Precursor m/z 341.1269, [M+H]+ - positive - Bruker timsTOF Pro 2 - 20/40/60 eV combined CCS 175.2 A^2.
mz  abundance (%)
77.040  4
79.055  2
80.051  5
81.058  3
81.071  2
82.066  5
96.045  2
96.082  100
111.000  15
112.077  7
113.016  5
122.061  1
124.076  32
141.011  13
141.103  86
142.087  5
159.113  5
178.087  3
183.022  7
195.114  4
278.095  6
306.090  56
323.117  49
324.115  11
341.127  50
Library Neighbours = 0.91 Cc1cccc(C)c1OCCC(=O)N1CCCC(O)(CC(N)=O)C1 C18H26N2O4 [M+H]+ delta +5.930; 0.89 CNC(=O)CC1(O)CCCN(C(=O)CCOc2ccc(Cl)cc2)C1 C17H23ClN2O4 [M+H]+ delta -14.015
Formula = C16H21ClN2O4
Fragments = 306.090 C16H17ClNO3+; 141.103 C7H13N2O+; 96.082 C6H10N+
Groups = amide, alcohol, benzene ring, piperidine, aryl chloride
Smiles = NC(=O)CC1(O)CCCN(C(=O)CCOc2ccc(Cl)cc2)C1
Name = 2-{1-[3-(4-chlorophenoxy)propanoyl]-3-hydroxypiperidin-3-yl}acetamide
